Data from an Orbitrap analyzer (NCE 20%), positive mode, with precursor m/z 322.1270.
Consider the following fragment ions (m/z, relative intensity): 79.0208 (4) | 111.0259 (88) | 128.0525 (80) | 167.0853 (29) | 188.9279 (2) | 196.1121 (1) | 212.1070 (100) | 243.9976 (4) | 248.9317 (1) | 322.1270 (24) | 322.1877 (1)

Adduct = [M+H]+
Neutral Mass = 321.1187
Precursor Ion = C20H20NOS+
Fragments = 212.1070 C14H14NO+, 167.0853 C13H11+, 128.0525 C6H10NS+, 111.0259 C6H7S+
Formula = C20H19NOS
Rdbe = 12
Groups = amide, benzene ring, thiophene
Smiles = O=C(Cc1ccc(-c2ccccc2)cc1)NCCc1cccs1
